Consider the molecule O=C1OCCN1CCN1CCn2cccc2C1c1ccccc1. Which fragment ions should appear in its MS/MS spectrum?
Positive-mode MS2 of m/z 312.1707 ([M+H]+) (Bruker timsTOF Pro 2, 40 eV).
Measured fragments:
91.0546  76 C7H7+; 114.0557  100 C5H8NO2+; 119.0610  18 C7H7N2+; 121.0769  67 C7H9N2+; 134.0847  96 C8H10N2+; 156.0818  22 C11H10N+; 157.0959  13; 170.0972  14 C12H12N+; 182.0971  38 C13H12N+; 208.1129  13 C15H14N+; 221.1169  13 C11H15N3O2+; 225.1394  21 C15H17N2+
Collision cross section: 168.2
